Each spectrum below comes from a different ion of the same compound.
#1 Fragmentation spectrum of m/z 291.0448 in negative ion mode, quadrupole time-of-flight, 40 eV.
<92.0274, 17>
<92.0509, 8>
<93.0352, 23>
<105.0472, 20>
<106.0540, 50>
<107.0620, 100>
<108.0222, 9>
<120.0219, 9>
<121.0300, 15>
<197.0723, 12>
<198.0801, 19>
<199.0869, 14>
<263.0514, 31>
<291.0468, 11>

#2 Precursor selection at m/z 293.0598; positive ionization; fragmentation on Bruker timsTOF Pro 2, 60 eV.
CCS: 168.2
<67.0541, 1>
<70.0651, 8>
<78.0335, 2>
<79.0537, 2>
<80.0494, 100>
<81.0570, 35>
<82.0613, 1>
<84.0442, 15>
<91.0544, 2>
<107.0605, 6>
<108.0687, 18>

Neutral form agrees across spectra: 292.0521 from 291.0448 as [M-H]-, 292.0525 from 293.0598 as [M+H]+.
formula: C13H12N2O4S
fragments: from the [M-H]- precursor, 263.0514 C12H11N2O3S-; 107.0620 C6H7N2-; 106.0540 C6H6N2-; 105.0472 C6H5N2-; 93.0352 C6H5O-
smiles: C1Oc2ccc(S(=O)(=O)Nc3cncc(C)c3)cc2O1
name: N-(5-methylpyridin-3-yl)-1,3-dioxaindane-5-sulfonamide
